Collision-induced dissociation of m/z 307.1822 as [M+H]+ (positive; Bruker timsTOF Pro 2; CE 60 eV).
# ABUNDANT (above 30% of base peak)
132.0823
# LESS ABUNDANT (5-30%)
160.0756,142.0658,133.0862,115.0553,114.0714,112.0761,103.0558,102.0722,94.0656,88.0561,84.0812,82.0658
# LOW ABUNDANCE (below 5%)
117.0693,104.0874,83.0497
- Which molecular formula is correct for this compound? C17H23FN2O2
- Give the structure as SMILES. O=C(CCN1CC(F)CC1CO)N1CCc2ccccc2C1
